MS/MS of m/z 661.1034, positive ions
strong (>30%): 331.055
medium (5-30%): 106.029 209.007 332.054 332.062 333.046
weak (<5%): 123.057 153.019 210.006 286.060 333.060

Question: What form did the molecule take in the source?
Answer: [2M+H]+
Question: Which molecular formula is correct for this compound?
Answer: C16H11FN2O3S
Question: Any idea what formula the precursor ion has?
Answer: C32H23F2N4O6S2+
Question: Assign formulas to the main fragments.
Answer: 331.055 C16H12FN2O3S+, 209.007 C10H6FO2S+, 106.029 C6H4NO+
Question: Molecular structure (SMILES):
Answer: O=C(NCc1c(C(=O)O)sc2cccc(F)c12)c1cccnc1
Question: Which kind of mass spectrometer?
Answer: Bruker timsTOF Pro 2
Question: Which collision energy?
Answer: stepped 20/40/60 eV
Question: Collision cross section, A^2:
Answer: 251.5
